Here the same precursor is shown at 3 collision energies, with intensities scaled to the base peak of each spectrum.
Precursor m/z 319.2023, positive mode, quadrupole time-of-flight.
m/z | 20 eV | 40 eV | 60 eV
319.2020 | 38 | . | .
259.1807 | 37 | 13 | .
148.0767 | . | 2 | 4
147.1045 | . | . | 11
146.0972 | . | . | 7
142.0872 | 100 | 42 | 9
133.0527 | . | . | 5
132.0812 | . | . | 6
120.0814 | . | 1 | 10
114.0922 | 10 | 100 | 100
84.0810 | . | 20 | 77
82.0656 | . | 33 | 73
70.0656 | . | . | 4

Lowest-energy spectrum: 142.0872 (C7H12NO2+) on top. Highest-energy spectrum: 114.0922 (C6H12NO+) on top.
adduct	[M+H]+
formula	C18H26N2O3
smiles	C1CCN(CC(=O)Nc2c(C)cccc2C(C)C)C1C(=O)OC
